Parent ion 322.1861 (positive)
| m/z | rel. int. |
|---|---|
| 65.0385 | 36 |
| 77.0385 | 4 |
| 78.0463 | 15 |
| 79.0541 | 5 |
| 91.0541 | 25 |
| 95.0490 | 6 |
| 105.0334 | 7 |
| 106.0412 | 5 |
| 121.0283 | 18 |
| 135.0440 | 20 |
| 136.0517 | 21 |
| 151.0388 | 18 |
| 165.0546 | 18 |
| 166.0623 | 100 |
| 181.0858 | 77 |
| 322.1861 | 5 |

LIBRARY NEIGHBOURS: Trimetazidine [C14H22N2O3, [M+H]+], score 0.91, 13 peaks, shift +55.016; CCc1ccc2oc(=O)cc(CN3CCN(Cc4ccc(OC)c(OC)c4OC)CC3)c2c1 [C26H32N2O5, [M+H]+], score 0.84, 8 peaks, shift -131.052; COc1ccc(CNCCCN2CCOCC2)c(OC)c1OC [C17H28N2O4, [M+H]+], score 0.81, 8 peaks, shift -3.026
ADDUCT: [M+H]+
FORMULA: C15H23N5O3
FRAGMENTS: 181.0858 C10H13O3+; 166.0623 C9H10O3+; 165.0546 C9H9O3+; 151.0388 C8H7O3+; 136.0517 C8H8O2+; 135.0440 C8H7O2+; 121.0283 C7H5O2+; 91.0541 C7H7+
SMILES: CCCCn1nnnc1NCc1ccc(OC)c(OC)c1OC
INSTRUMENT: Orbitrap ID-X, MSn scans merged into one pseudo-MS2
COLLISION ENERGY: merged NCE 15/20/40/60
